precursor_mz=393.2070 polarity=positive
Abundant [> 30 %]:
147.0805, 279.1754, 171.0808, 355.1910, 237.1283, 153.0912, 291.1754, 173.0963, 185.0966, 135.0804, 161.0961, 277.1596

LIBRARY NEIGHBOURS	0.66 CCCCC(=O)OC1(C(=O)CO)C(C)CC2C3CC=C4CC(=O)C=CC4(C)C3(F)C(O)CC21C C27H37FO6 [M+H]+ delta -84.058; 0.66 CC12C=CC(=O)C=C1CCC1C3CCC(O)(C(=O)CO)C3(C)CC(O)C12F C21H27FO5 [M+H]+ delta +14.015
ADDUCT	[M+H]+
FORMULA	C22H29FO5
PRECURSOR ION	C22H30FO5+
FRAGMENTS	355.1910 C19H28FO5+, 291.1754 C18H24FO2+, 279.1754 C17H24FO2+, 237.1283 C14H18FO2+, 173.0963 C12H13O+, 171.0808 C12H11O+, 153.0912 C9H13O2+, 147.0805 C10H11O+
RDBE	8
CLASS	Hydroxysteroids
GROUPS	ketone, alcohol, steroid-type tetracycle
SMILES	CC1CC2C3CCC4=CC(=O)C=CC4(C)C3(F)C(O)CC2(C)C1(O)C(=O)CO
INSTRUMENT	Orbitrap ID-X
COLLISION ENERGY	NCE 20%
